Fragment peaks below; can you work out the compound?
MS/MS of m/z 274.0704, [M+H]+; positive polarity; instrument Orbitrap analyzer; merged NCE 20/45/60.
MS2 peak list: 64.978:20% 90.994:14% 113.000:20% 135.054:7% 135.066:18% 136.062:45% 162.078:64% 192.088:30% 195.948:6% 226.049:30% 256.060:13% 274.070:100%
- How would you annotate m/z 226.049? C7H9N5O2P+
- MolecularFormula: C8H12N5O4P
- Hydrogen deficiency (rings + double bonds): 6
- Molecular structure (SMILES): Nc1ncnc2c1ncn2CCOCP(=O)(O)O
- Name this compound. Adefovir
